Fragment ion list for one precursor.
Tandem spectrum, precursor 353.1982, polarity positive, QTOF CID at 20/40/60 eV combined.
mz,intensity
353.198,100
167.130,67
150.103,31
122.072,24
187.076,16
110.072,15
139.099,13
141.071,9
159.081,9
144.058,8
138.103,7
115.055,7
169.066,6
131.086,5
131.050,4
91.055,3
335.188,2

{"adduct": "[M+H]+", "formula": "C20H24N4O2", "smiles": "Cn1c(CNC(=O)C2CC23CCOc2ccccc23)nnc1C1CCC1"}
